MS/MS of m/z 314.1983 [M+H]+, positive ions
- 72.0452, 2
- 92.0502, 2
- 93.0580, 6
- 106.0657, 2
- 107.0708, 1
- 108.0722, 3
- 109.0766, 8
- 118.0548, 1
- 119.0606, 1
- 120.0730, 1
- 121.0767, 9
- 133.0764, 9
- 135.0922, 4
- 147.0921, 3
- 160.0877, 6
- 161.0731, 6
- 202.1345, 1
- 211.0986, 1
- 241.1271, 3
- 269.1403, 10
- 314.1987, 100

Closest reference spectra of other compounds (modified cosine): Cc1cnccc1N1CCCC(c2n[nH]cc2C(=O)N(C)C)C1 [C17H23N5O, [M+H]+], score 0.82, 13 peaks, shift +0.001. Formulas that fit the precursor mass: C14H24FN5O2 (-1.2 ppm), C9H25ClFN9 (+1.5 ppm), C17H23N5O (+2.4 ppm), C16H28ClN3O (-3.4 ppm), C12H29FN3O3P (-6.5 ppm); 16 CHNOPSFCl formulas within 10 ppm. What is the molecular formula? C17H23N5O. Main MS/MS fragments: 269.1403 C15H17N4O+, 133.0764 C8H9N2+, 121.0767 C7H9N2+. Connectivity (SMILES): Cc1cc(N2CCCC(c3n[nH]cc3C(=O)N(C)C)C2)ccn1. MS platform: Bruker timsTOF Pro 2. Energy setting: stepped 20/40/60 eV. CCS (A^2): 174.8.
